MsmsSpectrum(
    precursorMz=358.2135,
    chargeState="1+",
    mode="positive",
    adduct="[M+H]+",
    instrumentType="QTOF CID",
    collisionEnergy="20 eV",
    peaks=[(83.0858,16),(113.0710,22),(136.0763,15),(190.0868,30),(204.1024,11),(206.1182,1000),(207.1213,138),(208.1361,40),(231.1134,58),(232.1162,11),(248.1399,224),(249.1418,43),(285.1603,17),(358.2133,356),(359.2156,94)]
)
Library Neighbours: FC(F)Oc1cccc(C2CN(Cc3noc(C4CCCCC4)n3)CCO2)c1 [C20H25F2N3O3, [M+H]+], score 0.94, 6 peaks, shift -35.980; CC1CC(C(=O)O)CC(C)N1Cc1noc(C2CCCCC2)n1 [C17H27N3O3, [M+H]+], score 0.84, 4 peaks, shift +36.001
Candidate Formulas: C20H27N3O3 (+2.7 ppm), C25H27NO (-8.5 ppm), C13H32N3O6P (+9.4 ppm); 41 CHNOPSFCl formulas within 10 ppm
Formula: C20H27N3O3
Precursor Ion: C20H28N3O3+
Smiles: COc1cccc(C2CN(Cc3noc(C4CCCCC4)n3)CCO2)c1
Name: 4-[(5-cyclohexyl-1,2,4-oxadiazol-3-yl)methyl]-2-(3-methoxyphenyl)morpholine
